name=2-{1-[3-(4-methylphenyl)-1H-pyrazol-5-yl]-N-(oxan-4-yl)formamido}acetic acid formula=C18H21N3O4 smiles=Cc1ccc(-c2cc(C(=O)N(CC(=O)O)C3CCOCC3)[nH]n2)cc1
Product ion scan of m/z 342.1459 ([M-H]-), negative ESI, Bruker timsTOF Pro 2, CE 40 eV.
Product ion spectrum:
157.077 = 100 (C10H9N2-)
213.092 = 9
214.098 = 72 (C12H12N3O-)
223.124 = 9
298.157 = 85 (C17H20N3O2-)
